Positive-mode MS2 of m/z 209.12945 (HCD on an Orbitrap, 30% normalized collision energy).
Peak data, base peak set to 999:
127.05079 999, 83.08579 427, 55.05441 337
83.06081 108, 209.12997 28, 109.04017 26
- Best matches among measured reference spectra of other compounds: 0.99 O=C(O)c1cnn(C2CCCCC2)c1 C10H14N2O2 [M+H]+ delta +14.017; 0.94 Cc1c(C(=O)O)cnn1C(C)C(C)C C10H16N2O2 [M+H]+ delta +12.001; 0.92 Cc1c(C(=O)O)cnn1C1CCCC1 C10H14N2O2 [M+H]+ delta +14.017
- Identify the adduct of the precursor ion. [M+H]+
- Write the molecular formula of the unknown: C11H16N2O2
- Degrees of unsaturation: 5
- functional_groups: carboxylic acid; pyrazole
- Enter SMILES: Cc1c(C(=O)O)cnn1C1CCCCC1
- Can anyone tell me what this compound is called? 1-cyclohexyl-5-methyl-1H-pyrazole-4-carboxylic acid
